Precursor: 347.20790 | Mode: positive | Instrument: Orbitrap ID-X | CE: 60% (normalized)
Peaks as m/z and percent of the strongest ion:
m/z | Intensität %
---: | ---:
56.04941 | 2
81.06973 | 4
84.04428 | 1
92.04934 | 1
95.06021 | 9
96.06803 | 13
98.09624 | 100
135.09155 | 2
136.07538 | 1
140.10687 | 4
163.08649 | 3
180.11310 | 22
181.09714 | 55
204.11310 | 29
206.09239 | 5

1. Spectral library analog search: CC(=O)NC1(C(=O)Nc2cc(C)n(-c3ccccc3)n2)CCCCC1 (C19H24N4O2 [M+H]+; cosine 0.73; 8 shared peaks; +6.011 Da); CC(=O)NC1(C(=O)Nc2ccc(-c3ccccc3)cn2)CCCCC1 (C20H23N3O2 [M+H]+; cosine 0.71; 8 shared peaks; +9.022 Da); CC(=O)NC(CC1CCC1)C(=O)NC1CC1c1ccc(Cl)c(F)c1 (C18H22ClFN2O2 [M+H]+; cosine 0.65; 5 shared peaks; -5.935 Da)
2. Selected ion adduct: [M+H]+
3. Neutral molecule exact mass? 346.2005
4. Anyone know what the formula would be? C18H26N4O3
5. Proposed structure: CC(=O)NC1(C(=O)Nc2ccc(N3CCOCC3)cn2)CCCCC1
